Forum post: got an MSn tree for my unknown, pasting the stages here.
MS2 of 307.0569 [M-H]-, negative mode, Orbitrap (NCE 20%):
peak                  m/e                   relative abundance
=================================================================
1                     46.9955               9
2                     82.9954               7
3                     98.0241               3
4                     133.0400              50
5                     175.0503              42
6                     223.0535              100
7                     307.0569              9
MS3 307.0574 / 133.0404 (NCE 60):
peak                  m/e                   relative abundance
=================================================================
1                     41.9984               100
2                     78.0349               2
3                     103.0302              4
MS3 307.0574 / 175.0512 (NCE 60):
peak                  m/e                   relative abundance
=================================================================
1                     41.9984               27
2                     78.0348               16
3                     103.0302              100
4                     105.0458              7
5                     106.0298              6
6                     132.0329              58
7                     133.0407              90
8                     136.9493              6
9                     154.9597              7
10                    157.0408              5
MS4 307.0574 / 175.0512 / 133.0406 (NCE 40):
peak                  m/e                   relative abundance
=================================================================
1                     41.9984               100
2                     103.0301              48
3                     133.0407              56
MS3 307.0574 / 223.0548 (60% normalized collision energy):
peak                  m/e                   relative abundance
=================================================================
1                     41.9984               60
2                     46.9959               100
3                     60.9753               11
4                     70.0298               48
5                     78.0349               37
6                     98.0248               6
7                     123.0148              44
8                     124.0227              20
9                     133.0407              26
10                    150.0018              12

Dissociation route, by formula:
C14H15N2O2S2-, minus C7H10OS2 gives C7H5N2O-
C14H15N2O2S2-, minus C5H8S2 gives C9H7N2O2-, minus C2H2O gives C7H5N2O-
C14H15N2O2S2-, minus C4H4S gives C10H11N2O2S-
Formula	C14H16N2O2S2
Smiles	CSc1ncccc1C(=O)NCC(C)(O)c1cccs1
